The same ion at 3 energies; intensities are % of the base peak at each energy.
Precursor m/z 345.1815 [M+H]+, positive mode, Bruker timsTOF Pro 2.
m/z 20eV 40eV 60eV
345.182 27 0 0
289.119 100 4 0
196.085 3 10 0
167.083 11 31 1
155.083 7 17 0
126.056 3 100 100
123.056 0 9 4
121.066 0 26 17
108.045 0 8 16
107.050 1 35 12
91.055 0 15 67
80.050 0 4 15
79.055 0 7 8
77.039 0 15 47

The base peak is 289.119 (C15H17N2O4+) when the collision energy is low and 126.056 (C6H8NO2+) when it is high.
Propose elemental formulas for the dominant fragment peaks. 289.119 C15H17N2O4+; 196.085 C9H12N2O3+; 167.083 C8H11N2O2+; 155.083 C7H11N2O2+; 126.056 C6H8NO2+; 121.066 C8H9O+; 108.045 C6H6NO+; 107.050 C7H7O+
Anyone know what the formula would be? C19H24N2O4
Q: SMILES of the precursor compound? CCC(C)c1ccccc1OCC(=O)N1CC(c2cc(CO)on2)C1
